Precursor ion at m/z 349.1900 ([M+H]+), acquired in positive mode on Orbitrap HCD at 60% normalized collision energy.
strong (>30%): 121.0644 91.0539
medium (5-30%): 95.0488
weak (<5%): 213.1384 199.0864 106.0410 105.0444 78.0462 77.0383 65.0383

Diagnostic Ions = 91.0539 = benzyl/tropylium
Formula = C22H24N2O2
Smiles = COc1cccc(CN2C(=O)C3CCCC3=Nc3cc(C)c(C)cc32)c1
